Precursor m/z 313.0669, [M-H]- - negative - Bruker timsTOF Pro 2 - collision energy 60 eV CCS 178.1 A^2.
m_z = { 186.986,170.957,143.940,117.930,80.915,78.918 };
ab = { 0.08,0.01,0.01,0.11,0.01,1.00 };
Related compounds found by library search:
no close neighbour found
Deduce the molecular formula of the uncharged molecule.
C12H19BrN4O
State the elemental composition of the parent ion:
C12H18BrN4O-
Do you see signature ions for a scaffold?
78.918 = bromide
Best-matching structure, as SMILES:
CC(C)c1n[nH]c(C(=O)N(C)C2CCNC2)c1Br
